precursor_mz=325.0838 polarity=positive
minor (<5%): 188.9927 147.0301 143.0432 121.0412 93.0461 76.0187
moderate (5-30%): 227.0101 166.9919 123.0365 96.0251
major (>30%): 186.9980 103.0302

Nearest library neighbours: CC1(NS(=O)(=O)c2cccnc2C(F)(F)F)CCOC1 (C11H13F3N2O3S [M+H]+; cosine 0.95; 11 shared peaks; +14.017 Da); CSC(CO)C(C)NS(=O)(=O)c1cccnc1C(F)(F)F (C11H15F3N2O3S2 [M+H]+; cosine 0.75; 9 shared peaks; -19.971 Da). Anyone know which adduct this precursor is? [M+H]+. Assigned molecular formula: C12H15F3N2O3S. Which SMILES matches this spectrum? CC1(NS(=O)(=O)c2cccnc2C(F)(F)F)CCOCC1. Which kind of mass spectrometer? Bruker timsTOF Pro 2. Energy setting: 40 eV. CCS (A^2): 164.9.
